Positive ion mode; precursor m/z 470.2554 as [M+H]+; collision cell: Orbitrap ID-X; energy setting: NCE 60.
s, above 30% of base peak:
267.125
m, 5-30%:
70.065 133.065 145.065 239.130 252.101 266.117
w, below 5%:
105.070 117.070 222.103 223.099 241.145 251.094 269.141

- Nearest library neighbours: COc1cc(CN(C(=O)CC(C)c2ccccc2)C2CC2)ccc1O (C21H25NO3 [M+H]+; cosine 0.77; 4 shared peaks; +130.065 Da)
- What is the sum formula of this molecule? C28H31N5O2
- Major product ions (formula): 267.125 C15H15N4O+, 239.130 C14H15N4+, 70.065 C4H8N+
- Molecule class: Organoheterocyclic compounds / Pyrrolopyrimidines
- Inferred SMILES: CC1(C)C(=O)N(C2CCc3c(O)cccc32)c2nc(Nc3cccc(CN4CCCC4)c3)ncc21
